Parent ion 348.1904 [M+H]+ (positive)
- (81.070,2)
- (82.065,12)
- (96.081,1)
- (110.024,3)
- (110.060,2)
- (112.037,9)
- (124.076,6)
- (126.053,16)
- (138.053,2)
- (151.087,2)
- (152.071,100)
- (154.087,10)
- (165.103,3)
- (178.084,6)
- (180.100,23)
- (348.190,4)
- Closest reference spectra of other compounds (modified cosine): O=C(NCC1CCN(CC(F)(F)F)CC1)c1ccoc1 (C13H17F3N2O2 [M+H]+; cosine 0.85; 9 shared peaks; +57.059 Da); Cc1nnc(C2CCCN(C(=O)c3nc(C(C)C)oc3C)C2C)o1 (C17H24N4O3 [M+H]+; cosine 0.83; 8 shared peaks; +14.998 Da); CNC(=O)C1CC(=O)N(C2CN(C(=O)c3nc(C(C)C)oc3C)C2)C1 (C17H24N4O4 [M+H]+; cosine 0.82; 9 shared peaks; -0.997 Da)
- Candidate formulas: C12H26N7O3P (-1.0 ppm), C13H26ClN7O2 (-1.5 ppm), C16H24F3N3O2 (+3.1 ppm), C14H21N9O2 (+3.8 ppm), C11H27F2N5O3S (+8.2 ppm); 36 CHNOPSFCl formulas within 10 ppm
- Neutral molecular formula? C16H24F3N3O2
- Which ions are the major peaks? 180.100 C8H13F3N+; 178.084 C8H11F3N+; 154.087 C8H12NO2+; 152.071 C8H10NO2+; 126.053 C4H7F3N+; 124.076 C7H10NO+; 112.037 C3H5F3N+; 82.065 C5H8N+
- Unsaturation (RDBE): 5
- Molecular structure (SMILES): Cc1oc(C(C)C)nc1C(=O)NCC1CCCN(CC(F)(F)F)C1
- What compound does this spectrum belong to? 5-methyl-2-(propan-2-yl)-N-{[1-(2,2,2-trifluoroethyl)piperidin-3-yl]methyl}-1,3-oxazole-4-carboxamide
- Instrument: Bruker timsTOF Pro 2
- CE: 40 eV
- Collision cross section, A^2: 180.1
